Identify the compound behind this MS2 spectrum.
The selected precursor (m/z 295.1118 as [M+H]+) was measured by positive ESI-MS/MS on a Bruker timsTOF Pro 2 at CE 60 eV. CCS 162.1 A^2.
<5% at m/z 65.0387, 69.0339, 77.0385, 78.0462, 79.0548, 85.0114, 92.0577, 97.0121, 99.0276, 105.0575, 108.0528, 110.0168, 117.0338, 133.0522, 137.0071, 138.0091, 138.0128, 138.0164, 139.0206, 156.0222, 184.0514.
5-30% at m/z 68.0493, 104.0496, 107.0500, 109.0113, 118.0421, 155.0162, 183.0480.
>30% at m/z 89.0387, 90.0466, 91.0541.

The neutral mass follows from [M+H]+ as 295.1118 - 1.0073 = 294.1045 Da.
Tolerance 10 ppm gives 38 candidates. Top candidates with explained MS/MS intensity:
C12H12F2N6O +1.6 ppm, 91%
C14H18N2O3S +2.4 ppm, 100%
C8H19N6O2PS +5.9 ppm, 100%
C12H15FN6S -6.0 ppm, 89%
Coverage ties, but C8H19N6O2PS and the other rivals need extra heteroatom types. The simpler C14H18N2O3S is right (+2.4 ppm; RDBE 7).
MS2 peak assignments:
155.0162 C7H7O2S+, loss of C7H12N2O
109.0113 C6H5S+, loss of C8H14N2O3
91.0541 C7H7+, loss of C7H12N2O3S; benzyl/tropylium
90.0466 C7H6+, loss of C7H13N2O3S
89.0387 C7H5+, loss of C7H14N2O3S
Assign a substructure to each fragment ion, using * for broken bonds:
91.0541 *Cc1cccc(*)c1
90.0466 *Cc1cccc(*)c1
89.0387 *Cc1cccc(*)c1
Answer: C14H18N2O3S, CCS(=O)(=O)c1cccc(CC(=O)NC(C)CC#N)c1
